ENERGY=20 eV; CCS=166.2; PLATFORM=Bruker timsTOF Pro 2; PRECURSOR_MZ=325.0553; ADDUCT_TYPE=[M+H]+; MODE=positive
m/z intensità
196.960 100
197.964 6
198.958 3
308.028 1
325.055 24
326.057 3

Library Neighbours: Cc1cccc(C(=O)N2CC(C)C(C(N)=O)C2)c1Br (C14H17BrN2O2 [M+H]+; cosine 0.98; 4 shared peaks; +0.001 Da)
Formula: C14H17BrN2O2
Fragments: 196.960 C8H6BrO+
Groups: amide; benzene ring; pyrrolidine; aryl bromide
Smiles: Cc1cc(Br)ccc1C(=O)N1CC(C)C(C(N)=O)C1
Name: (3S,4S)-1-(4-bromo-2-methylbenzoyl)-4-methylpyrrolidine-3-carboxamide
